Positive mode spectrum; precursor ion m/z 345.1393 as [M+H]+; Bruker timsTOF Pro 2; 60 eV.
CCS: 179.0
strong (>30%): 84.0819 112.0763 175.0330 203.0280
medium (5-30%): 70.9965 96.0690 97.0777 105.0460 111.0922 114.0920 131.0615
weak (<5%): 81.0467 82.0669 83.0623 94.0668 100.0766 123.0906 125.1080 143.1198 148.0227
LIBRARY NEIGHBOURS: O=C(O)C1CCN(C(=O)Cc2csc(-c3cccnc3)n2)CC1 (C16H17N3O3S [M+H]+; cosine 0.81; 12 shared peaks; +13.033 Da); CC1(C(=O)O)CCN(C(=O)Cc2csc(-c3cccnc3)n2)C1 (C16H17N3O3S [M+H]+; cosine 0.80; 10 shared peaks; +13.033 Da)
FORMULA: C17H20N4O2S
PRECURSOR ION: C17H21N4O2S+
FRAGMENTS: 203.0280 C10H7N2OS+, 175.0330 C9H7N2S+, 114.0920 C6H12NO+, 112.0763 C6H10NO+, 84.0819 C5H10N+
DIAGNOSTIC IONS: 84.0819 = tetrahydropyridinium (piperidine type)
GROUPS: amide; pyridine; piperidine; thiazole
SMILES: CNC(=O)C1CCCN(C(=O)Cc2csc(-c3cccnc3)n2)C1
